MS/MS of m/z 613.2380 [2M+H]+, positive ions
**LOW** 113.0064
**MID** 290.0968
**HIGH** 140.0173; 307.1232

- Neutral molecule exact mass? 306.1150
- Assigned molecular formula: C14H18N4O2S
- Annotated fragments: 140.0173 C6H6NOS+; 113.0064 C5H5OS+
- Report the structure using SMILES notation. NC(=O)c1csc(CNc2nnc(CC3CCCC3)o2)c1
- Instrument: Bruker timsTOF Pro 2
- Collision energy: 20/40/60 eV combined
- CCS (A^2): 242.3
